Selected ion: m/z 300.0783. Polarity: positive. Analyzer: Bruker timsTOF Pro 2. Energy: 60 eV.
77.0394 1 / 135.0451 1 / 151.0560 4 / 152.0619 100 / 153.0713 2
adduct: [M+H-NH3]+
formula: C17H17ClN2O2
precursor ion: C17H15ClNO2+
fragments: 152.0619 C12H8+; 151.0560 C12H7+
smiles: NC(=O)CCCNC(=O)c1cc(-c2ccccc2)ccc1Cl
